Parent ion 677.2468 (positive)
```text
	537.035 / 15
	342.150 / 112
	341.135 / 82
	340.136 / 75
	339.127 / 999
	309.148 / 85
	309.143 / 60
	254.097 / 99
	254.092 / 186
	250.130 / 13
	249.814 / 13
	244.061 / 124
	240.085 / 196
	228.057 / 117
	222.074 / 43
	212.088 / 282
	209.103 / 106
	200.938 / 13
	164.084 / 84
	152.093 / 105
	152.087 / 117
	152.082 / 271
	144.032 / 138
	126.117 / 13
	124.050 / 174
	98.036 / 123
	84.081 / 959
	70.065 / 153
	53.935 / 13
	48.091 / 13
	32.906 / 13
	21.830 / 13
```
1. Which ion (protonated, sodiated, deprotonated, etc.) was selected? [2M+H]+
2. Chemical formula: C15H16F2N4O3
3. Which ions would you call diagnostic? 84.081 = tetrahydropyridinium (piperidine type)
4. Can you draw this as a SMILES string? O=C(COc1cc(F)cc(F)c1)N1CCCCC1c1nc(=O)[nH][nH]1
5. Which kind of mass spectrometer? Bruker timsTOF Pro 2
6. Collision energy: 60 eV
7. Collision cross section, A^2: 235.6
